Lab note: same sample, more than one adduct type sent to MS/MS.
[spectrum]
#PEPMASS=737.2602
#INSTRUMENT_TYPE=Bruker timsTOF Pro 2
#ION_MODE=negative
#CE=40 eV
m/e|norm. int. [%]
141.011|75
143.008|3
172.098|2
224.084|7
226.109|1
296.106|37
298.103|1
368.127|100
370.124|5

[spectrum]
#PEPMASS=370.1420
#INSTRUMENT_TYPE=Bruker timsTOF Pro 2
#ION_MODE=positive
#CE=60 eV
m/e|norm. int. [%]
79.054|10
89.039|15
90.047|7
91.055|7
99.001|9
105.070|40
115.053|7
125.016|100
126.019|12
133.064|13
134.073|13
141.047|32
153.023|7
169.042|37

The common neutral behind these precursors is 369.1337 from 737.2602 as [2M-H]-; 369.1347 from 370.1420 as [M+H]+.
Molecular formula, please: C18H24ClNO5. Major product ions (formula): from the [M+H]+ precursor, 169.042 C9H10ClO+, 141.047 C8H10Cl+, 125.016 C7H6Cl+, 105.070 C8H9+, 89.039 C7H5+. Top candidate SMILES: Cc1cc(OC(C)C(=O)N(CCC(=O)O)C2CCOCC2)ccc1Cl. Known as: 3-[2-(4-chloro-3-methylphenoxy)-N-(oxan-4-yl)propanamido]propanoic acid.
